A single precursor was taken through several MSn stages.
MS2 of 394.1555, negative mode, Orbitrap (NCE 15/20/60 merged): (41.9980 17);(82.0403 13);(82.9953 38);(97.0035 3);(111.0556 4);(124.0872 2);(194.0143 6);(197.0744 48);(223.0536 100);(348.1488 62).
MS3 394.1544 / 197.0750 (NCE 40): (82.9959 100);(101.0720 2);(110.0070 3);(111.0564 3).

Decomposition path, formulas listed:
C17H24N5O4S-, minus C8H11N3O3 gives C9H13N2OS-
{"adduct": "[M+HCOO]-", "formula": "C16H23N5O2S", "smiles": "CCCn1nccc1NC(=O)NC(CC)C(=O)NCc1cccs1"}
